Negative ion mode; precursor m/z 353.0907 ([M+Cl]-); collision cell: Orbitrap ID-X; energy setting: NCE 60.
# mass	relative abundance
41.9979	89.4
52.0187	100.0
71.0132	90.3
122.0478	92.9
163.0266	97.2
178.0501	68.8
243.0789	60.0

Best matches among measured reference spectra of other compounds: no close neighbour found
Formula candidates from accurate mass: C16H18N2O5 (-0.9 ppm), C12H14F4N6 (-1.0 ppm), C13H22ClF3O3 (+1.1 ppm), C9H18N8O3S (-3.0 ppm), C9H15FN8O4 (+4.0 ppm); 26 CHNOPSFCl formulas within 5 ppm
Formula: C16H18N2O5
What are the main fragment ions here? 178.0501 C9H8NO3-, 52.0187 C3H2N-, 41.9979 CNO-
Peaks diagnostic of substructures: 41.9979 = cyanate
Best-matching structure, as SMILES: COc1cc(C(=O)Nc2onc3c2CCC3)cc(OC)c1OC
